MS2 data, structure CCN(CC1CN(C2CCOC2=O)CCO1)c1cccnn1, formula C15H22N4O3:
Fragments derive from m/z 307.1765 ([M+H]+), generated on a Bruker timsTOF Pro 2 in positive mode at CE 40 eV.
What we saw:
| Peak m/z | Relative intensity |
| --- | --- |
| 108.0558 | 7.2 |
| 128.0709 | 8.2 |
| 134.0719 | 8.1 |
| 136.0874 | 27.2 |
| 158.0816 | 7.5 |
| 162.1032 | 100.0 |
| 180.1137 | 28.9 |
| 307.1774 | 34.9 |
